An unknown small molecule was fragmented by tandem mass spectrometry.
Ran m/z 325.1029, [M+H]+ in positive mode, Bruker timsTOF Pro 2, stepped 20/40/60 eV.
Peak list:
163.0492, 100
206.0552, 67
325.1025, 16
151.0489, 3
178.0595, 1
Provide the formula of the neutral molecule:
C13H11F3N6O
Structural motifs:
benzene ring, imidazole, trifluoromethyl
Annotation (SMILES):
O=c1n(Cc2nccn2CC(F)(F)F)nnn1-c1ccccc1
State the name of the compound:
1-phenyl-4-{[1-(2,2,2-trifluoroethyl)-1H-imidazol-2-yl]methyl}-4,5-dihydro-1H-1,2,3,4-tetrazol-5-one
